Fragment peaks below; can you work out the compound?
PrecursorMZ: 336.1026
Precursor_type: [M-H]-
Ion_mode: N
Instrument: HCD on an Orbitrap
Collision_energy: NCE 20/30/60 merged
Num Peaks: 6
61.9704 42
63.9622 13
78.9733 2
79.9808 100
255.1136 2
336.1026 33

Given [M-H]-, one obtains M = 336.1026 + 1.0073 = 337.1099 Da.
Mass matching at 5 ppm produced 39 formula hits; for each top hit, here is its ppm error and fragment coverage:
C15H19N3O4S +0.7 ppm, 100%
C10H22F3N3O2S2 -2.0 ppm, 100%
C10H20ClN7O2S +3.3 ppm, 100%
C9H20N7O3PS +3.8 ppm, 100%
C13H24NO5PS -4.2 ppm, 100%
Tied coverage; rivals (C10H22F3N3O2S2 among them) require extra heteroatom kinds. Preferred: C15H19N3O4S, +0.7 ppm, RDBE 8.
Key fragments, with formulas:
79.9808 H2NO2S-, loss of C15H16N2O2
63.9622 O2S-, loss of C15H18N3O2
61.9704 NOS-, loss of C15H18N2O3
Conclusion: N-cyclopropyl-4-(3-sulfamoylpyrrolidine-1-carbonyl)benzamide, C15H19N3O4S, NS(=O)(=O)C1CCN(C(=O)c2ccc(C(=O)NC3CC3)cc2)C1.
